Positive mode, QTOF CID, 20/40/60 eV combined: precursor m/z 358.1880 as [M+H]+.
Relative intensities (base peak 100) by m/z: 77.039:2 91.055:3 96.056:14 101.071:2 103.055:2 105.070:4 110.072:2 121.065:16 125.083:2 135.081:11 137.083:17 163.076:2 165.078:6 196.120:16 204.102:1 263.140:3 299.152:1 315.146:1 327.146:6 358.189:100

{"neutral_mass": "357.1801", "precursor_ion": "C18H24N5O3+", "fragments": "327.146 C17H19N4O3+; 196.120 C8H14N5O+; 165.078 C7H9N4O+; 137.083 C6H9N4+; 135.081 C9H11O+; 121.065 C8H9O+; 105.070 C8H9+; 96.056 C4H6N3+", "neutral_losses": "CH5N (methylamine) to 327.146", "diagnostic_ions": "91.055 = benzyl/tropylium", "formula": "C18H23N5O3", "rdbe": "10", "groups": "amide; methoxy; benzene ring", "smiles": "CNC(=O)C1Cn2c(C)nnc2CN1C(=O)CCc1cccc(OC)c1"}
